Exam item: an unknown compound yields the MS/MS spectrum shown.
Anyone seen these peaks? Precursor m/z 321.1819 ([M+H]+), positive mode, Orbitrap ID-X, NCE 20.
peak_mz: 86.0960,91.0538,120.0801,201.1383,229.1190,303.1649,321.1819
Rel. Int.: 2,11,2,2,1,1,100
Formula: C18H20N6
Smiles: c1ccc(CN2CC3CN(c4ncnc5[nH]ncc45)CC3C2)cc1
